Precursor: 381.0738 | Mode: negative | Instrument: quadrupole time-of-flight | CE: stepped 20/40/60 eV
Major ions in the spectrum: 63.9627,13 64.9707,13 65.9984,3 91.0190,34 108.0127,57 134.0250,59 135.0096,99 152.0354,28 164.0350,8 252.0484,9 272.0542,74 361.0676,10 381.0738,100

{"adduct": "[M-H]-", "neutral_mass": "382.0810", "precursor_ion": "C14H16F3N2O5S-", "formula": "C14H17F3N2O5S", "name": "rac-(3R,4R)-1-(2,6-dihydroxybenzoyl)-N,N-dimethyl-4-(trifluoromethyl)pyrrolidine-3-sulfonamide", "smiles": "CN(C)S(=O)(=O)C1CN(C(=O)c2c(O)cccc2O)CC1C(F)(F)F"}
